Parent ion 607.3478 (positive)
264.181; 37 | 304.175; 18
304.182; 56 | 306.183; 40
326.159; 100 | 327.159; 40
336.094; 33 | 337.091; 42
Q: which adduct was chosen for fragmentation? [2M+H]+. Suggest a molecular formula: C15H21N5O2. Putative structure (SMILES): Cc1[nH]nc(C(=O)NC2CCCC2Oc2cnn(C)c2)c1C. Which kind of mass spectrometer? Bruker timsTOF Pro 2. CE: 20 eV. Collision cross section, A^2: 239.6.
